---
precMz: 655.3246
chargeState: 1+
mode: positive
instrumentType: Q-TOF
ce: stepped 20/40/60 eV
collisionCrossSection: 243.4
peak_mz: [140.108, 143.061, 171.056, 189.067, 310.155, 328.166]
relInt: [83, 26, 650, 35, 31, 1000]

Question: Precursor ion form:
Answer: [2M+H]+
Question: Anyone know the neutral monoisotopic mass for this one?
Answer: 327.1583
Question: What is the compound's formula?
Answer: C18H21N3O3
Question: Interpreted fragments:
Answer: 328.166 C18H22N3O3+; 171.056 C10H7N2O+; 140.108 C8H14NO+
Question: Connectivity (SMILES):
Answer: O=C(O)CCC1CCCCN1C(=O)c1cccc(-n2cccn2)c1
